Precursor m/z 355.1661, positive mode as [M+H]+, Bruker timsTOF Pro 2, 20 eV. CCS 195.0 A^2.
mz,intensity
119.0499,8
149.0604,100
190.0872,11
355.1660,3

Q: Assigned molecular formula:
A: C20H22N2O4
Q: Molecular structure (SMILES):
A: Cc1ccccc1C(=O)NCCC(=O)NCc1ccc2c(c1)OCCO2
Q: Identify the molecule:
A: N-[(2,3-dihydro-1,4-benzodioxin-6-yl)methyl]-3-[(2-methylphenyl)formamido]propanamide
